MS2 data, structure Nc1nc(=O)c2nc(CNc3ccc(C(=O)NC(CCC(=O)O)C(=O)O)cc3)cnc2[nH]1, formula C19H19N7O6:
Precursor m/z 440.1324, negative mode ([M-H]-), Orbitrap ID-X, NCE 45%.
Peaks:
strong (>30%): 175.0489 [C6H9NO5-] 311.0886
medium (5-30%): 128.0345 132.0433 [C5H8O4-] 135.0556 136.0396 146.0450 162.0412 174.0412 [C6H8NO5-] 176.0568 [C6H10NO5-] 177.1024 203.0816 221.0921 267.0988 [C12H15N2O5-] 268.0827 293.0781 335.1247 [C17H15N6O2-] 353.1356 [C17H17N6O3-] 378.1306 [C18H16N7O3-] 396.1417 [C18H18N7O4-]
